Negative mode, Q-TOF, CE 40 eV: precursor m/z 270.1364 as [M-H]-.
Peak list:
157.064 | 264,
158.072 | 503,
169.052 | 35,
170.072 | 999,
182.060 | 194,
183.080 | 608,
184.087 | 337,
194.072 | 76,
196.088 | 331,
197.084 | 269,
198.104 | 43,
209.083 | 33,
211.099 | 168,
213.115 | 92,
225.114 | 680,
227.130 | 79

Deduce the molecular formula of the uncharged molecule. C14H17N5O. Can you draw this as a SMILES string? NC(=O)CN1CCCC1c1nc(-c2ccccc2)n[nH]1.
